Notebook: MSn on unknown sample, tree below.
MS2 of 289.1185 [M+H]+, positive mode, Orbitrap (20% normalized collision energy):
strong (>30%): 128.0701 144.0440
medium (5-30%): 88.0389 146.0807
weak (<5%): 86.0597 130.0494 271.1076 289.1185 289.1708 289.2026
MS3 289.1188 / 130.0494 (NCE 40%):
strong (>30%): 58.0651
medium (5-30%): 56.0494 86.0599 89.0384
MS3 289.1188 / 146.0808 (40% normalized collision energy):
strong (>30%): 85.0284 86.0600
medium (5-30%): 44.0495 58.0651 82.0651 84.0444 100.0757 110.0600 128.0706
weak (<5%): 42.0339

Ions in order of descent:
C15H17N2O4+, minus C10H9NO gives C5H8NO3+
C15H17N2O4+, minus C9H5NO gives C6H12NO3+
Q: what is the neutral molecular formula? C15H16N2O4
What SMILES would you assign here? O=C(O)CC1CN(C(=O)c2cc3ccccc3[nH]2)CCO1
